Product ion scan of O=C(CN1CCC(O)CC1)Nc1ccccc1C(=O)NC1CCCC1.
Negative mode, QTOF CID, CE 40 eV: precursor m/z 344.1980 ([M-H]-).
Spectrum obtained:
92.0505 <16> = C6H6N-
117.0474 <5> = C7H5N2-
118.0301 <3> = C7H4NO-
203.1192 <100> = C12H15N2O-
270.1606 <4> = C16H20N3O-
